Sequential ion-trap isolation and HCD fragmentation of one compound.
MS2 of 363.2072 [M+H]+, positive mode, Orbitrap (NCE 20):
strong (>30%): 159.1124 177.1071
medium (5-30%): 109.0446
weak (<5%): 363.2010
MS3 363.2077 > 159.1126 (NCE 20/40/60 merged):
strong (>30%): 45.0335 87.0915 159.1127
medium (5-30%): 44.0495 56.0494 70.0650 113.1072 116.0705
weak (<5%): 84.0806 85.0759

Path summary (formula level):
C20H28FN2O3+ -(C13H13FO)-> C7H15N2O2+
Elemental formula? C20H27FN2O3. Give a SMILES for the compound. CC(O)C(=O)N1CCN(C(=O)C2(c3ccc(F)cc3)CCCCC2)CC1.
